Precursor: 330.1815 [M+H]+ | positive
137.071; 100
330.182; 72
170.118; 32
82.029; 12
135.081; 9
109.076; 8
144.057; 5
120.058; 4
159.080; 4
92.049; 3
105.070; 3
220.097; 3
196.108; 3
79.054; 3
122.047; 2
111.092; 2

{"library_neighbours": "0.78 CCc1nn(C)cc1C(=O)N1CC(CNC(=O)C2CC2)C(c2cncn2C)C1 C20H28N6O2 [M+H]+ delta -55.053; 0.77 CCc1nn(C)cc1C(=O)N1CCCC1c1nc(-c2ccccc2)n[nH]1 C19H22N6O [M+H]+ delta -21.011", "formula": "C18H23N3O3", "fragments": "137.071 C7H9N2O+; 135.081 C9H11O+; 82.029 C4H4NO+", "rdbe": "9", "smiles": "CCc1nn(C)cc1C(=O)N1CC(O)CC1c1cccc(OC)c1", "instrument": "Bruker timsTOF Pro 2", "collision_energy": "20/40/60 eV combined", "ccs": "178.3"}
